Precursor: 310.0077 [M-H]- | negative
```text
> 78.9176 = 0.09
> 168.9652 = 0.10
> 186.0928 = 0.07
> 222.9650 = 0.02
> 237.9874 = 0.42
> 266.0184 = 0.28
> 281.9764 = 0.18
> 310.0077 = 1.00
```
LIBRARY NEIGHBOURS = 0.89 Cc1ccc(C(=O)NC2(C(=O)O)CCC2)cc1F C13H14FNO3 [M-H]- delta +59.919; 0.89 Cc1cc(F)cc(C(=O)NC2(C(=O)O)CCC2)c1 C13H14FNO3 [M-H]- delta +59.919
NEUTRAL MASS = 311.0157
FORMULA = C13H14BrNO3
FRAGMENTS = 281.9764 C11H9BrNO3-; 266.0184 C12H13BrNO-; 237.9874 C10H9BrNO-; 168.9652 C7H6Br-; 78.9176 Br-
NEUTRAL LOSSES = C2H4 (ethylene) to 281.9764, CO2 (carbon dioxide) to 266.0184
SMILES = C1CCC1(NC(=O)c1ccc(Br)cc1C)C(=O)O
INSTRUMENT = Bruker timsTOF Pro 2
COLLISION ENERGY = 20 eV
CCS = 235.4
